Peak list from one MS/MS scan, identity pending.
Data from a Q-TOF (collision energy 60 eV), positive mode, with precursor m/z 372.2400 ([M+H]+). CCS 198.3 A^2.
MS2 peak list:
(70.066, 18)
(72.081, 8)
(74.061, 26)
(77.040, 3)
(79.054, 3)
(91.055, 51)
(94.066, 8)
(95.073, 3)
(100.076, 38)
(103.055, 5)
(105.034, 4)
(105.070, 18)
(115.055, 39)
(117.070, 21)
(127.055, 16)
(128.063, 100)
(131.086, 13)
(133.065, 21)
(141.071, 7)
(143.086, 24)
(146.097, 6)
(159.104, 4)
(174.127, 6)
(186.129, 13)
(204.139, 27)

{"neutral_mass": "371.2321", "precursor_ion": "C20H30N5O2+", "fragments": "204.139 C13H18NO+, 143.086 C11H11+, 128.063 C10H8+, 117.070 C9H9+, 115.055 C9H7+, 100.076 C5H10NO+, 91.055 C7H7+, 74.061 C3H8NO+", "diagnostic_ions": "91.055 = benzyl/tropylium", "formula": "C20H29N5O2", "rdbe": "9", "groups": "alcohol, tertiary amine, benzene ring, piperidine", "smiles": "C1CC(c2ccccc2)C(CO)CN1Cc1nnnn1CC1CCOCC1"}
